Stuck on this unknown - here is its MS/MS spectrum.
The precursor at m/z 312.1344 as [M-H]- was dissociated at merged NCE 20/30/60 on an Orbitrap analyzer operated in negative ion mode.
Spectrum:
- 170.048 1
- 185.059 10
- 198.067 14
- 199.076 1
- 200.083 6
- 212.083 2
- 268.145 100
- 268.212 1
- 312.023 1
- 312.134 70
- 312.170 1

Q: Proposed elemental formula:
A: C17H19N3O3
Q: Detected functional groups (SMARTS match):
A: carboxylic acid, methoxy, benzene ring, piperidine, pyrimidine
Q: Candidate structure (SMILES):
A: c1cc(OC)ccc1-c1cc(N2CCCC(C(=O)O)C2)ncn1
